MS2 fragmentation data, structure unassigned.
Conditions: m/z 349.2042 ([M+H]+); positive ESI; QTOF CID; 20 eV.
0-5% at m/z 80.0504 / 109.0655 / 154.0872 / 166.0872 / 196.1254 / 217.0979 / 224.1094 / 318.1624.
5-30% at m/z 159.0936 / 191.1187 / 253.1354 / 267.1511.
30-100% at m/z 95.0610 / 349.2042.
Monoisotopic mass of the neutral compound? 348.1962
Which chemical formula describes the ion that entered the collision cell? C18H26FN4O2+
What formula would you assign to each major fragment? 267.1511 C14H20FN2O2+; 253.1354 C13H18FN2O2+; 196.1254 C10H15FN3+; 159.0936 C7H12FN2O+
Fragment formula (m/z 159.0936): C7H12FN2O+
Loss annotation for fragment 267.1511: C4H6N2
Formula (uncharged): C18H25FN4O2
IHD? 8
Does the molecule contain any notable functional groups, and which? amide, tertiary amine, pyrrolidine, furan, pyrazole
Give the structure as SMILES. CCc1ccc(C(=O)N(C)CC2CC(F)CN2Cc2cnn(C)c2)o1
